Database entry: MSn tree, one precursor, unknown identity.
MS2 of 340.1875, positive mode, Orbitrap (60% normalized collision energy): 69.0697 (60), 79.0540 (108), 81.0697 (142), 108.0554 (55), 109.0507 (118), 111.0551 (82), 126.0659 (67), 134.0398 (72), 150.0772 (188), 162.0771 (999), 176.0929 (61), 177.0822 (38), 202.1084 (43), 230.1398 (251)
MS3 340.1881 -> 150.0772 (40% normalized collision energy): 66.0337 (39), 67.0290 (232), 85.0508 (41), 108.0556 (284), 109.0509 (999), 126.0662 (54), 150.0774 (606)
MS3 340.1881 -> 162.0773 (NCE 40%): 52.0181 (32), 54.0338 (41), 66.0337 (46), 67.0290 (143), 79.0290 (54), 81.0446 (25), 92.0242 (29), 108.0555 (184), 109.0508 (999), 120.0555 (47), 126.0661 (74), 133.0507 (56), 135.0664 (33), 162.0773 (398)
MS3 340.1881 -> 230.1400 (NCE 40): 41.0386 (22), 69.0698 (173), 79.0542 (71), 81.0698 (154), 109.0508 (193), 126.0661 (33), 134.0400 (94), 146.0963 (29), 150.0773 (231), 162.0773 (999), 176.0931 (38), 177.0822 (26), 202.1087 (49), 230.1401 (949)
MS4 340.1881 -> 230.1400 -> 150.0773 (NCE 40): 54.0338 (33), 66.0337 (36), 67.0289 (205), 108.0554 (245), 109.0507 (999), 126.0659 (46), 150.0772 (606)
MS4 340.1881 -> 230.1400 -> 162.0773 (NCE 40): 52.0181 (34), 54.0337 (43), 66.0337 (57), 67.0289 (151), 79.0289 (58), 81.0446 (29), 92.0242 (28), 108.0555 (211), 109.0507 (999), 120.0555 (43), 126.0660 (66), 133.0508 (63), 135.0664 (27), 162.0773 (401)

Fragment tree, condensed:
C17H22N7O+ -(C11H14N2O)-> C6H8N5+
C17H22N7O+ -(C10H14N2O)-> C7H8N5+
C17H22N7O+ -(C5H6N2O)-> C12H16N5+ -(C6H8)-> C6H8N5+
C17H22N7O+ -(C5H6N2O)-> C12H16N5+ -(C5H8)-> C7H8N5+
{"adduct": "[M+H]+", "formula": "C17H21N7O", "smiles": "Cc1cc(OCC2CCN(c3cc(C)nc4ncnn34)CC2)ncn1"}
